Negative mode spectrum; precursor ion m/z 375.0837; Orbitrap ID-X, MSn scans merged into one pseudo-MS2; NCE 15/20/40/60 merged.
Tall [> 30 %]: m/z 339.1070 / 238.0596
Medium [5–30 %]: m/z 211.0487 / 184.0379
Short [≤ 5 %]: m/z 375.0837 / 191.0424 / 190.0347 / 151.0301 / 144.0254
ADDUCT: [M+Cl]-
NEUTRAL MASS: 340.1147
PRECURSOR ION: C15H15ClF3N4O2-
FRAGMENTS: 339.1070 C15H14F3N4O2-, 238.0596 C11H7F3N3-, 151.0301 C10H3N2-
NEUTRAL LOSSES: ClH (hydrogen chloride) to 339.1070
FORMULA: C15H15F3N4O2
RDBE: 9
GROUPS: alcohol, urea, benzene ring, trifluoromethyl
SMILES: CC(CO)NC(=O)Nc1cnc(-c2cccc(C(F)(F)F)c2)cn1
